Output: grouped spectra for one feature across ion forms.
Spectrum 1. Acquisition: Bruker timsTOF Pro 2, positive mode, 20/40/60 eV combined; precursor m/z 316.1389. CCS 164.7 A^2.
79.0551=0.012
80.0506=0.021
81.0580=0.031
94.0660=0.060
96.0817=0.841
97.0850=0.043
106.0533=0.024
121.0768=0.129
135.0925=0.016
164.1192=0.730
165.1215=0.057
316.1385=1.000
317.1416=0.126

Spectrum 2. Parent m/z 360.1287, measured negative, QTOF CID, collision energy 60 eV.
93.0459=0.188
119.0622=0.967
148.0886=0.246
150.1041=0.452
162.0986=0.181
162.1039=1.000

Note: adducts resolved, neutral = 315.1316 from 316.1389 as [M+H]+, 315.1305 from 360.1287 as [M+HCOO]-.
Molecular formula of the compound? C13H16F3N5O. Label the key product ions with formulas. from the [M+H]+ precursor, 96.0817 C6H10N+. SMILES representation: FC(F)(F)Cc1noc(CN2CCC(c3ncc[nH]3)CC2)n1.
